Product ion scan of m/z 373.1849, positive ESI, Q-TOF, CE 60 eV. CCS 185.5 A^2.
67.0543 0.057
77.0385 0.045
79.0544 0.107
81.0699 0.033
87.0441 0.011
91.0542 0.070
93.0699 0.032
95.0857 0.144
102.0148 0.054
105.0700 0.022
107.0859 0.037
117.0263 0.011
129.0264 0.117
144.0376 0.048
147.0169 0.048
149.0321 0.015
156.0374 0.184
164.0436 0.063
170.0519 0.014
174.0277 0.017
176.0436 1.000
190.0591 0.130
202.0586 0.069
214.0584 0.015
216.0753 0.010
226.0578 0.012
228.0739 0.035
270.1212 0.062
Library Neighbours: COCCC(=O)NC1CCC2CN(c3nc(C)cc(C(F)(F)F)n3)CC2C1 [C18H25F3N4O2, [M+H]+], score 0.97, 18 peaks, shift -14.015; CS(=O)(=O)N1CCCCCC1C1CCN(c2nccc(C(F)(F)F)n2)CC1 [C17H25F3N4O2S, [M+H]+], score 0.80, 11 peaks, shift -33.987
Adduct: [M+H]+
Neutral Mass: 372.1773
Candidate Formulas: C17H23F3N4O2 (+0.8 ppm), C15H34ClN2O2PS (+2.4 ppm), C20H22F2N4O (+3.9 ppm), C16H28ClF3N2O2 (-4.1 ppm), C10H20F4N10O (+5.0 ppm); 71 CHNOPSFCl formulas within 10 ppm
Formula: C17H23F3N4O2
Smiles: COCCC(=O)NC1CCC2CN(c3nccc(C(F)(F)F)n3)CC2C1
Name: 3-methoxy-N-{2-[4-(trifluoromethyl)pyrimidin-2-yl]-octahydro-1H-isoindol-5-yl}propanamide
